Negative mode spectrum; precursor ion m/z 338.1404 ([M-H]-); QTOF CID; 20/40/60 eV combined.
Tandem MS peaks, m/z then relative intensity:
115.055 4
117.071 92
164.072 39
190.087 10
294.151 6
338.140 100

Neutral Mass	339.1471
Precursor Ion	C20H20NO4-
Fragments	190.087 C11H12NO2-, 164.072 C9H10NO2-, 117.071 C9H9-
Formula	C20H21NO4
Rdbe	11
Groups	carboxylic acid; amide; benzene ring; pyrrolidine
Smiles	O=C(O)C1CN(C(=O)COCc2ccccc2)CC1c1ccccc1
